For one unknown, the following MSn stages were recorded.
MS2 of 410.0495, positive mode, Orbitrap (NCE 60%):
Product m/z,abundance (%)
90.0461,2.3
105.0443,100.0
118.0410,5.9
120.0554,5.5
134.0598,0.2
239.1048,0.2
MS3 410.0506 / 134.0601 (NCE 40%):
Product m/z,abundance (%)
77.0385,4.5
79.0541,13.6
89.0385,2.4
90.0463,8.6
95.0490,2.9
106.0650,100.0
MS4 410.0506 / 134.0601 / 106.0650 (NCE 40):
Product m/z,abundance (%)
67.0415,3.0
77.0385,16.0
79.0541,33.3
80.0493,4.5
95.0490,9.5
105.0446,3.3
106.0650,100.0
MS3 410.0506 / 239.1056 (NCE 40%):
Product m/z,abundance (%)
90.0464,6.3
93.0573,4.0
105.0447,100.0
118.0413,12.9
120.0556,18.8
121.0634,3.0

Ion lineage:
C20H17BrN3O2+, minus C12H9BrN2O gives C8H8NO+, minus CO gives C7H8N+
What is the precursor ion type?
[M+H]+
What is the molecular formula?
C20H16BrN3O2
Can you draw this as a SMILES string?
O=C(NN=Cc1ccncc1)c1ccc(COc2ccccc2Br)cc1
